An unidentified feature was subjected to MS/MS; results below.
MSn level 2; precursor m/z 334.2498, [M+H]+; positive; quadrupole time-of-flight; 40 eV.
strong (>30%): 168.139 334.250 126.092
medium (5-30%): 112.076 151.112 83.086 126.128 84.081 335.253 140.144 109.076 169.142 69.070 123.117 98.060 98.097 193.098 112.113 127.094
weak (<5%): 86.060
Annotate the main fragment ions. 168.139 C10H18NO+, 151.112 C10H15O+, 126.092 C7H12NO+, 112.076 C6H10NO+, 83.086 C6H11+. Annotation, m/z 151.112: C10H15O+. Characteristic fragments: 84.081 = tetrahydropyridinium (piperidine type). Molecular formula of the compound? C19H31N3O2. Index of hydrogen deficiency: 6. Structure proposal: Cc1c(C2OCCC2C(=O)N2CCCC(C(C)(C)C)C2)cnn1C.
